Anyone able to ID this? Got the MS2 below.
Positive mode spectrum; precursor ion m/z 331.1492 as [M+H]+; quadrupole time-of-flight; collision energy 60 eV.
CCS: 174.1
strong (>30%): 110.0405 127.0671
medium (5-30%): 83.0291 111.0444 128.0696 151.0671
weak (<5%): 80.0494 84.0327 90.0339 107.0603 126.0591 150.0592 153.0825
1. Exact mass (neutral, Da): 330.1413
2. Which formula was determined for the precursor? C15H24FN2O3S+
3. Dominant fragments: 151.0671 C8H8FN2+; 127.0671 C6H8FN2+; 110.0405 C6H5FN+; 107.0603 C6H7N2+
4. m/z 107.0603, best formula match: C6H7N2+
5. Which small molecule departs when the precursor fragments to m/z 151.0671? C7H16O3S
6. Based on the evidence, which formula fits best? C15H23FN2O3S
7. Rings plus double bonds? 5
8. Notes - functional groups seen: amide; aniline nitrogen; benzene ring; aryl fluoride
9. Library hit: N-{4-fluoro-2-[(propan-2-yl)amino]phenyl}-2-(2-methylpropane-2-sulfonyl)acetamide
10. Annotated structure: CC(C)Nc1cc(F)ccc1NC(=O)CS(=O)(=O)C(C)(C)C
